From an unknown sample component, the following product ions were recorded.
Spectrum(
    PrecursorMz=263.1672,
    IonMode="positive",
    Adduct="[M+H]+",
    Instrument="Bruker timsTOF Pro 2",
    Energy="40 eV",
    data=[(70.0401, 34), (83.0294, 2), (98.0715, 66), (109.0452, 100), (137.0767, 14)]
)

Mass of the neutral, [M+H]+ basis: 263.1672 - 1.0073 = 262.1599 Da
The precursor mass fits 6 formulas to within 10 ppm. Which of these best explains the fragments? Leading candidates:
C13H26O3S -1.3 ppm, 46%
C14H19FN4 +2.1 ppm, 100%
C11H20F2N4O -2.3 ppm, 54%
C13H23FO4 +7.2 ppm, 46%
C9H22N6OS +8.9 ppm, 46%
The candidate C14H19FN4 wins on explained fragment intensity; error +2.1 ppm, RDBE 7.
Product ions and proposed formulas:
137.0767 C9H10F+, loss of C5H10N4
109.0452 C7H6F+, loss of C7H14N4; fluorobenzyl
98.0715 C4H8N3+, loss of C10H12FN
70.0401 C2H4N3+, loss of C12H16FN
Each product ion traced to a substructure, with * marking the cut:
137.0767 *C(C)Cc1ccc(F)cc1
109.0452 *Cc1ccc(F)cc1
98.0715 *c1nncn1CC
70.0401 *c1nncn1*
Taken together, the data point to c1cc(F)ccc1CC(C)NCc1nncn1CC (C14H19FN4).
